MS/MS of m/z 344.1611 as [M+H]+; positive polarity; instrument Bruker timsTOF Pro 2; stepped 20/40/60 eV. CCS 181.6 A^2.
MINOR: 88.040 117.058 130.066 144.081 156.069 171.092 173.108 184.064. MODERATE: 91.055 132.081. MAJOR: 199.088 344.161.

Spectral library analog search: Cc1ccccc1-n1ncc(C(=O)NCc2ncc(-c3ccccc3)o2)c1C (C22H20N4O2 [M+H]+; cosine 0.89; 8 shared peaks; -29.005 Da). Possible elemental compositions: C18H21N3O4 (+1.8 ppm), C19H17N7 (-2.1 ppm), C17H26ClNO4 (-3.5 ppm); 50 CHNOPSFCl formulas within 10 ppm. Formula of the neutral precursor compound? C18H21N3O4. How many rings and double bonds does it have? 10. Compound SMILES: C(=O)(c1cnn(-c2ccccc2C)c1C)N1CCOC(CC(=O)O)C1.
